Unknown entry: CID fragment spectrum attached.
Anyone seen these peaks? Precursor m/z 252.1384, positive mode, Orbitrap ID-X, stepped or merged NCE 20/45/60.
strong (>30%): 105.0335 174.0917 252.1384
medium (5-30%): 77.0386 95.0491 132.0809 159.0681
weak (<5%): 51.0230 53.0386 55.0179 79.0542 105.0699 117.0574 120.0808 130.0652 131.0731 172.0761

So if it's [M+H]+, the molecule itself is 252.1384 - 1.0073 = 251.1311 Da.
How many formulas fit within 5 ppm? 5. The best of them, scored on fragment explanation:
C17H17NO +0.4 ppm, 100%
C7H15F2N7O +2.0 ppm, 52%
C14H18FNO2 -4.1 ppm, 99%
Best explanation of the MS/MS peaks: C17H17NO (+0.4 ppm, RDBE 10).
Sub-formulas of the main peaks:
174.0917 C11H12NO+, loss of benzene (C6H6)
159.0681 C10H9NO+, loss of C7H9
132.0809 C9H10N+, loss of C8H8O
131.0731 C9H9N+, loss of C8H9O
117.0574 C8H7N+, loss of C9H11O
105.0699 C8H9+, loss of C9H9NO
105.0335 C7H5O+, loss of C10H13N; benzoyl
77.0386 C6H5+, loss of C11H13NO; phenyl
Parts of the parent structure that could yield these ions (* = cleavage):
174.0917 *C(=O)C=CNc1cc(C)ccc1C
105.0699 *c1cc(C)ccc1C
105.0335 *C(=O)c1ccccc1
77.0386 *c1ccccc1
With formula C17H17NO, the structure that explains the spectrum is Cc1ccc(C)c(NC=CC(=O)c2ccccc2)c1.
